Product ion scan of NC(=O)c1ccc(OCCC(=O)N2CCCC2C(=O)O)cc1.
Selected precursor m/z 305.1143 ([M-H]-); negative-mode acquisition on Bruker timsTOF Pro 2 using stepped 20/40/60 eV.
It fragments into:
strong (>30%): 93.0340 136.0406 168.0665
medium (5-30%): 118.0296 124.0766
weak (<5%): 122.0607
